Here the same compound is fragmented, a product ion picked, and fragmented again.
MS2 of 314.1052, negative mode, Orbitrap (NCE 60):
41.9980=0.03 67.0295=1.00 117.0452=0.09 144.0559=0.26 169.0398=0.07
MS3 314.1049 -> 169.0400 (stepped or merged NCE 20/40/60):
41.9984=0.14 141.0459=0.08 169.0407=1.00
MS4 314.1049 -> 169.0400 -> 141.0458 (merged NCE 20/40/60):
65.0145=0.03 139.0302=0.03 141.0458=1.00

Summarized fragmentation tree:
C18H12N5O- -(C8H7N3)-> C10H5N2O- -(CO)-> C9H5N2-
{"adduct": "[M-H]-", "formula": "C18H13N5O", "smiles": "O=C(Nc1cccc2ncccc12)c1ccc(-n2cccn2)nc1"}
